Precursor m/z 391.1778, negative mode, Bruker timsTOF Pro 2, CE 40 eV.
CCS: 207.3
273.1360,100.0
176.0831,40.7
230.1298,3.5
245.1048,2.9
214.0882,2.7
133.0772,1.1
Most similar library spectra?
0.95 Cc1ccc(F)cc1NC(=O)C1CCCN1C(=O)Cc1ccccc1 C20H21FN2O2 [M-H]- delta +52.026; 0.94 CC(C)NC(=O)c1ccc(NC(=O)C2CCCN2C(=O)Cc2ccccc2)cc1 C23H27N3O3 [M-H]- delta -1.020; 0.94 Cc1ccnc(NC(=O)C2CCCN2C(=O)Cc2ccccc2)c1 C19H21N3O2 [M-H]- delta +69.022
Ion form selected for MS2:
[M-H]-
MolecularFormula:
C22H24N4O3
Top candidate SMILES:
O=C(Nc1cccc(N2CCNC2=O)c1)C1CCCN1C(=O)Cc1ccccc1
Library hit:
N-[3-(2-oxoimidazolidin-1-yl)phenyl]-1-(2-phenylacetyl)pyrrolidine-2-carboxamide
